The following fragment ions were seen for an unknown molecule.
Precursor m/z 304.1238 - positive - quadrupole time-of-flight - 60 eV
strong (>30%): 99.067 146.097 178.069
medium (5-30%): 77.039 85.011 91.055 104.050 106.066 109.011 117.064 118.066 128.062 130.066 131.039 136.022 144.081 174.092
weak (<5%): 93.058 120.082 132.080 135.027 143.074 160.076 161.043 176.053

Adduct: [M+H]+
Formula: C14H17N5OS
Smiles: Cn1c(N)nnc1SC1CCCN(c2ccccc2)C1=O
